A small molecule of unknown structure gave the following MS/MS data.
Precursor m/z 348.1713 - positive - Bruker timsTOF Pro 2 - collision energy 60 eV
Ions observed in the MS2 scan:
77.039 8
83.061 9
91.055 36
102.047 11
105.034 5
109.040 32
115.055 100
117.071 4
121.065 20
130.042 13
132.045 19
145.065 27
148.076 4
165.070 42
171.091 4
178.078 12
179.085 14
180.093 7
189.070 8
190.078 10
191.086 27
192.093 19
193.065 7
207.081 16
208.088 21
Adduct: [M+H]+
Neutral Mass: 347.1634
Precursor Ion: C21H22N3O2+
Fragments: 165.070 C13H9+; 115.055 C9H7+; 91.055 C7H7+
Diagnostic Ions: 121.065 = methoxybenzyl; 91.055 = benzyl/tropylium
Formula: C21H21N3O2
Rdbe: 13
Groups: amide; methoxy; benzene ring; pyrazole
Smiles: c1(C2Cc3ccc(OC)cc3CN2C(=O)c2ccnn2C)ccccc1
